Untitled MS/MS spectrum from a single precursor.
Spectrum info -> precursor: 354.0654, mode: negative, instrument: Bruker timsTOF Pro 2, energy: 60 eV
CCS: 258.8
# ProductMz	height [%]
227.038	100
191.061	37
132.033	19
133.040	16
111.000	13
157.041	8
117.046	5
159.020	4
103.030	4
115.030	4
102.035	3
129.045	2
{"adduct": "[M-H]-", "formula": "C18H14ClN3O3", "smiles": "Cc1cc(C(=O)Nc2ccccc2NC(=O)c2ccc(Cl)cc2)on1"}
